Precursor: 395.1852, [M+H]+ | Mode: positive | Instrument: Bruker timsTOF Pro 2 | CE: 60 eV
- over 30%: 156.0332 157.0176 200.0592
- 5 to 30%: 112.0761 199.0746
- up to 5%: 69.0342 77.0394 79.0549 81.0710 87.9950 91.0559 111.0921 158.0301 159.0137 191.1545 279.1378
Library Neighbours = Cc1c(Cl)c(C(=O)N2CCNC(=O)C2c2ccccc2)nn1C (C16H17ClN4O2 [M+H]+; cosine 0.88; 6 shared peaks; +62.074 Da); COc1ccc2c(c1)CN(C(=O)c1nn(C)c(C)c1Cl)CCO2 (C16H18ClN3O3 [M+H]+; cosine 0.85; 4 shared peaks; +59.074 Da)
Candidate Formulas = C19H27ClN4O3 (+1.9 ppm), C15H31ClF3N2O2P (+3.9 ppm), C16H27FN2O8 (+7.1 ppm), C10H28FN6O7P (+9.7 ppm); 106 CHNOPSFCl formulas within 10 ppm
Formula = C19H27ClN4O3
Smiles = Cc1c(Cl)c(C(=O)N2CCN(C(=O)C3CC3)C3(CCOCC3)CC2)nn1C
